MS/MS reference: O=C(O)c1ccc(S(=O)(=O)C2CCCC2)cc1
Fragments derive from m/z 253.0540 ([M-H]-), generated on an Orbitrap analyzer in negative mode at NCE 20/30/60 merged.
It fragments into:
209.0635   100; 63.9620   35; 253.0534   30; 139.9932   30; 133.0324   12; 141.0015   3
